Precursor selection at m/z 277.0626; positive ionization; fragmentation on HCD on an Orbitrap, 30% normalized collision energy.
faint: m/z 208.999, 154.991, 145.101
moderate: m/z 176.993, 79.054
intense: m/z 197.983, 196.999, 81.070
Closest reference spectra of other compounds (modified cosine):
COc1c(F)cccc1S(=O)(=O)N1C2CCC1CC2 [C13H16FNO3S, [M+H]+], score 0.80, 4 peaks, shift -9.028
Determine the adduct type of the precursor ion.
[M+H-H2O]+
So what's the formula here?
C11H13F3N2O2S
Precursor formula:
C11H12F3N2OS+
Main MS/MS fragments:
196.999 C5H4F3N2OS+, 176.993 C5H3F2N2OS+, 81.070 C6H9+
Which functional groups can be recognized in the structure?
amide; alcohol; thiazole; trifluoromethyl
Give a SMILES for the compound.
O=C(NCC1(O)CCCC1)c1ncsc1C(F)(F)F
Annotated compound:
N-[(1-hydroxycyclopentyl)methyl]-5-(trifluoromethyl)-1,3-thiazole-4-carboxamide
